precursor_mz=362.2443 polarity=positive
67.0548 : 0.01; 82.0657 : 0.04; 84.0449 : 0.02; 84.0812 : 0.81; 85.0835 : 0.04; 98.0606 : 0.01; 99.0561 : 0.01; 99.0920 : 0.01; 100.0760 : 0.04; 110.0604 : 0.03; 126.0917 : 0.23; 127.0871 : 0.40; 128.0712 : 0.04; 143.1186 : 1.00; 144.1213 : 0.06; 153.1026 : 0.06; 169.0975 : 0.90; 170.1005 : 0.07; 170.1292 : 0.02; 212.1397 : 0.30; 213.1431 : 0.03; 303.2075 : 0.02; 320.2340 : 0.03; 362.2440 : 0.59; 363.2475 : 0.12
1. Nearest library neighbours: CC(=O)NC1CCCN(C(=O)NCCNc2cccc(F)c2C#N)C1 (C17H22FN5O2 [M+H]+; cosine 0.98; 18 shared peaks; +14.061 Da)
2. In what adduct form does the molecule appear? [M+H]+
3. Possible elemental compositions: C20H31N3O3 (+1.3 ppm), C18H33F2N3S (+1.9 ppm), C18H36NO4P (-3.2 ppm), C17H35N3O3S (-8.0 ppm); 20 CHNOPSFCl formulas within 10 ppm
4. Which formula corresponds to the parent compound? C20H31N3O3
5. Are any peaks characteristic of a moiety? 84.0812 = tetrahydropyridinium (piperidine type)
6. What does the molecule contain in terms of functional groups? amide, urea, benzene ring, piperidine
7. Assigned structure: c1ccc(C(C)(C)C)cc1OCCNC(=O)N1CCCC(NC(C)=O)C1
8. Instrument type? Bruker timsTOF Pro 2
9. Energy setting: 20/40/60 eV combined
10. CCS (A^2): 195.1
